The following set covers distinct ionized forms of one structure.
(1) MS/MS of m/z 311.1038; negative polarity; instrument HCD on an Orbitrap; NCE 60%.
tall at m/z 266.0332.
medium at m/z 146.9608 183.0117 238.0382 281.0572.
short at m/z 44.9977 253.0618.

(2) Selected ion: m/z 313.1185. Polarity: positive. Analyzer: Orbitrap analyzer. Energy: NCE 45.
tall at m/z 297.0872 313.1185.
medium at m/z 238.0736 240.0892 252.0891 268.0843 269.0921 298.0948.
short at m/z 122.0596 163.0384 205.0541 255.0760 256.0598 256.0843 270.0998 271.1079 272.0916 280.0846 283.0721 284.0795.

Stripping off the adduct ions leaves 312.1111 from 311.1038 as [M-H]-, 312.1112 from 313.1185 as [M+H]+.
Formula	C17H16N2O4
Fragments	from the [M+H]+ precursor, 298.0948 C16H14N2O4+, 297.0872 C16H13N2O4+, 269.0921 C15H13N2O3+, 268.0843 C15H12N2O3+, 252.0891 C15H12N2O2+
Smiles	COc1ccc(-c2nc3ccc(NC(C)=O)cc3o2)cc1OC
